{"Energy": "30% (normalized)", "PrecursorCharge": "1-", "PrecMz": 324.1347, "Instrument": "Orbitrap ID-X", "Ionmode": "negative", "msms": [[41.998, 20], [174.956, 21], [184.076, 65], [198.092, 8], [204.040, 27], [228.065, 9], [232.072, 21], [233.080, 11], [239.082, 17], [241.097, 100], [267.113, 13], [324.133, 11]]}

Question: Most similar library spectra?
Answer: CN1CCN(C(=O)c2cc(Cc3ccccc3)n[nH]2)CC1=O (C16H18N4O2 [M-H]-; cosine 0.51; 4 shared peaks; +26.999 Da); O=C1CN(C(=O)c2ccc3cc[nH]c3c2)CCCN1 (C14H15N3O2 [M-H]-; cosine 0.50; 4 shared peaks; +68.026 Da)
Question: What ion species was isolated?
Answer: [M-H]-
Question: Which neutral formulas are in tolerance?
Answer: C13H19F4N3O2 (+2.0 ppm), C13H28ClN3S2 (+2.0 ppm), C18H19N3O3 (-2.0 ppm), C11H16FN9O2 (+2.7 ppm); 20 CHNOPSFCl formulas within 5 ppm
Question: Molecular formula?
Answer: C18H19N3O3
Question: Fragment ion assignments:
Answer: 241.097 C14H13N2O2-; 232.072 C11H10N3O3-; 204.040 C9H6N3O3-; 184.076 C12H10NO-; 41.998 CNO-
Question: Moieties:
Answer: amide; benzene ring; pyridine
Question: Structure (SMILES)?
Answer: CNC(=O)c1cc(C(=O)NC2CC2)cn(Cc2ccccc2)c1=O
